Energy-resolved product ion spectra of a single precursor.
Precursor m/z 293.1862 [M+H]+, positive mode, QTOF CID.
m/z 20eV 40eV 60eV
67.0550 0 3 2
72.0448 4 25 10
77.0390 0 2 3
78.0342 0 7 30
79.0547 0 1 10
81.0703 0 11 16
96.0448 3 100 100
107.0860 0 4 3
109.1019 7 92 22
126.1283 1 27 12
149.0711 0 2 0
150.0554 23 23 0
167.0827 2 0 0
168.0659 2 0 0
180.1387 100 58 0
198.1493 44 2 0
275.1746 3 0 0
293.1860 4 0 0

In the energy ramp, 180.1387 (C11H18NO+) starts as the base peak and 96.0448 (C5H6NO+) ends as it.
Fragment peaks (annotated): 198.1493 C11H20NO2+, 180.1387 C11H18NO+, 150.0554 C8H8NO2+, 126.1283 C8H16N+, 109.1019 C8H13+, 96.0448 C5H6NO+, 81.0703 C6H9+, 78.0342 C5H4N+
Formula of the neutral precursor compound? C16H24N2O3
Title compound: N-[1-(hydroxymethyl)-2,2-dimethylcyclopentyl]-3-(2-oxo-1,2-dihydropyridin-1-yl)propanamide
Structure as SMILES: CC1(C)CCCC1(CO)NC(=O)CCn1ccccc1=O
